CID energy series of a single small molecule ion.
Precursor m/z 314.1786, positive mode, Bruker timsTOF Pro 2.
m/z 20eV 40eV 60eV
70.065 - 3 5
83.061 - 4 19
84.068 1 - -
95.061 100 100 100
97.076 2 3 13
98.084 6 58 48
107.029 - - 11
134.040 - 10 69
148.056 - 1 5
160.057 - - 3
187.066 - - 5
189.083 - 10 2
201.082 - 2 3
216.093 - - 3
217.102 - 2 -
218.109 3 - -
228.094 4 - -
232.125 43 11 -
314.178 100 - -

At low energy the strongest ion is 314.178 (C17H21FN5+), but at high energy 95.061 (C5H7N2+) outgrows it.
Which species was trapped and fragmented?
[M+H]+
Which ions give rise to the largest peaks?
232.125 C13H15FN3+, 134.040 C8H5FN+, 107.029 C7H4F+, 98.084 C5H10N2+, 97.076 C5H9N2+, 95.061 C5H7N2+, 83.061 C4H7N2+
What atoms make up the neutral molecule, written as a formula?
C17H20FN5
Structure, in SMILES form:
Cn1ccnc1CN1CCN(Cc2ccc(F)cc2C#N)CC1
